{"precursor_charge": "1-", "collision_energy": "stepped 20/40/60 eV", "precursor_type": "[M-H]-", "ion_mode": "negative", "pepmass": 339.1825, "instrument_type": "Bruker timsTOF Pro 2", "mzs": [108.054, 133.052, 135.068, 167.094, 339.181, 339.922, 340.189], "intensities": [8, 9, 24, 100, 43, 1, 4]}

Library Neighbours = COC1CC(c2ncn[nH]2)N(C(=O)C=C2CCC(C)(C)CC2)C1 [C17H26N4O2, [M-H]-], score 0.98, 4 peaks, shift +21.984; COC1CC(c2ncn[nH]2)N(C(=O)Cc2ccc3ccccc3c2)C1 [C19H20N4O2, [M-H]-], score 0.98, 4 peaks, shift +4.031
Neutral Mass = 340.1899
Formula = C19H24N4O2
Fragments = 167.094 C7H11N4O-, 135.068 C6H7N4-, 133.052 C6H5N4-
Groups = amide; methoxy; benzene ring; pyrrolidine
Smiles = COC1CC(c2ncn[nH]2)N(C(=O)Cc2ccc3c(c2)CCCC3)C1
